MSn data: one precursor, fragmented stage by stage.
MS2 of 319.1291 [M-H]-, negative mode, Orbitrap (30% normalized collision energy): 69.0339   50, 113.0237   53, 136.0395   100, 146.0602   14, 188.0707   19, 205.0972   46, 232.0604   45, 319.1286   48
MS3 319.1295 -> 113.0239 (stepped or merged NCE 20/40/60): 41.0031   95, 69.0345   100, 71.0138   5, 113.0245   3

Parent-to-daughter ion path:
C16H19N2O5- -(C11H14N2O2)-> C5H5O3-
{"formula": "C16H20N2O5", "name": "5-[2-(4-morpholinylcarbonyl)anilino]-5-oxopentanoic acid", "smiles": "O=C(O)CCCC(=O)Nc1ccccc1C(=O)N1CCOCC1"}
